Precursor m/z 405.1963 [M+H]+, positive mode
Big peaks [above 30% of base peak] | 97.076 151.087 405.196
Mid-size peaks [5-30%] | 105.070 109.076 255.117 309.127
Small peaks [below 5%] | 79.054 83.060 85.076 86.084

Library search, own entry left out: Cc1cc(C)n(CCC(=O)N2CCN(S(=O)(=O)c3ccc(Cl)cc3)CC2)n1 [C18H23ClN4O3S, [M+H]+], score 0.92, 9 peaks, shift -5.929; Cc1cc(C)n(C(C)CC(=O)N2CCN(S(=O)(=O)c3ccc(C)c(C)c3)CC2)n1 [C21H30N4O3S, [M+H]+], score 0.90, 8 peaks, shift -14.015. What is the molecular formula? C20H28N4O3S. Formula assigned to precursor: C20H29N4O3S+. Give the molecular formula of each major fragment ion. 309.127 C15H21N2O3S+, 151.087 C8H11N2O+, 109.076 C6H9N2+, 105.070 C8H9+, 97.076 C5H9N2+. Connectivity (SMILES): O=S(=O)(c1cc(C)ccc1C)N1CCN(C(=O)CCn2nc(C)cc2C)CC1. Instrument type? Bruker timsTOF Pro 2. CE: stepped 20/40/60 eV. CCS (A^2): 189.9.
